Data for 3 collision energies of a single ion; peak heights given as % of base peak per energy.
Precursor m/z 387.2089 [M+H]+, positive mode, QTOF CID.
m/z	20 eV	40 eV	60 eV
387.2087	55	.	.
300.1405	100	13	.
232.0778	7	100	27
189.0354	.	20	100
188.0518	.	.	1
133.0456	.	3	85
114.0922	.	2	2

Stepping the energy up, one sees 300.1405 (C18H19FNO2+) lose its lead to 189.0354 (C11H6FO2+).
Question: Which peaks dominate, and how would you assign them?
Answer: 300.1405 C18H19FNO2+, 232.0778 C13H11FNO2+, 189.0354 C11H6FO2+, 133.0456 C9H6F+
Question: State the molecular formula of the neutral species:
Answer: C22H27FN2O3
Question: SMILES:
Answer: O=C(c1ccc(-c2ccc(F)cc2)o1)N(CCN1CCOCC1)C1CCCC1
